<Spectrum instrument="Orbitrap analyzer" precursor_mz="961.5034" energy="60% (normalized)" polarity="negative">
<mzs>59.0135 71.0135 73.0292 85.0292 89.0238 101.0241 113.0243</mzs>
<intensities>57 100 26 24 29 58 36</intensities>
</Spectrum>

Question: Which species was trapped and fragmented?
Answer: [M+HCOO]-
Question: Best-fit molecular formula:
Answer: C46H76O18
Question: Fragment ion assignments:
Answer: 101.0241 C4H5O3-, 71.0135 C3H3O2-, 59.0135 C2H3O2-
Question: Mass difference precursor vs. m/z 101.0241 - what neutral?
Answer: C43H72O17
Question: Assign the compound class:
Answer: Steroids and steroid derivatives / Steroidal glycosides
Question: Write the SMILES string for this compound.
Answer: CC(C)=C(C)CC(OC1OC(CO)C(O)C(O)C1O)C(C)C1CCC2C3CC=C4CC(OC5OC(COC6OC(CO)C(O)C(O)C6O)C(O)C(O)C5O)CC(O)C4(C)C3CCC12C
Question: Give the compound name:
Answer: challenge-130
